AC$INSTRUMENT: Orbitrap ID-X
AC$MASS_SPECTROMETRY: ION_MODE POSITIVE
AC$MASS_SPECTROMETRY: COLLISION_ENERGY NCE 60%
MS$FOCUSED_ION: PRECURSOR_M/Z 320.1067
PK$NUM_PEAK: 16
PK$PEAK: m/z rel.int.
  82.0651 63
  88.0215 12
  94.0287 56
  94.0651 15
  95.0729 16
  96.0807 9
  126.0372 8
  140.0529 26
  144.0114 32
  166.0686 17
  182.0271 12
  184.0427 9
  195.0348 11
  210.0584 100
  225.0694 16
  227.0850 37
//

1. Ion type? [M+H]+
2. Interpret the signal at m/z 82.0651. C5H8N+
3. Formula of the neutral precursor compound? C15H17N3O3S
4. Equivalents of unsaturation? 9
5. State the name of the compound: 4-methyl-2-[1-(1H-pyrrole-2-carbonyl)piperidin-4-yl]-1,3-thiazole-5-carboxylic acid
6. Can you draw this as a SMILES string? Cc1nc(C2CCN(C(=O)c3ccc[nH]3)CC2)sc1C(=O)O
